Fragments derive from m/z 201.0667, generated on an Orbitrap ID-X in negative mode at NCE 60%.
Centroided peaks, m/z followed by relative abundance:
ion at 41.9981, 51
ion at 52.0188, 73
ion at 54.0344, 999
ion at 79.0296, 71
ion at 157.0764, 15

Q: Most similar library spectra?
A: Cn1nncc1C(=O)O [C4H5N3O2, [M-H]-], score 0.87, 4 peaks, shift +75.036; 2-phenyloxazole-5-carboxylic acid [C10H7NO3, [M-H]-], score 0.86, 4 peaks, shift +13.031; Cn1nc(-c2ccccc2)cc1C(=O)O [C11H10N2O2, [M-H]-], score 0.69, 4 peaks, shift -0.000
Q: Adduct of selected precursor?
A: [M-H]-
Q: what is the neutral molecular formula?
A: C11H10N2O2
Q: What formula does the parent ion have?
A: C11H9N2O2-
Q: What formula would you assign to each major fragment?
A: 79.0296 C4H3N2-
Q: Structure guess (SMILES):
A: Cc1c(-c2ccccc2)n[nH]c1C(=O)O
